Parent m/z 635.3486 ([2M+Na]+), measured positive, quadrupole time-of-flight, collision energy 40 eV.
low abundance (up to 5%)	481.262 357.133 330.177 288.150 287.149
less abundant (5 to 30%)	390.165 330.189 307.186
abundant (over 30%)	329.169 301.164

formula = C14H22N6O2
precursor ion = C28H44N12NaO4+
smiles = CC(C)N1CC(C(=O)N2CCCC2c2nnn[nH]2)CCC1=O
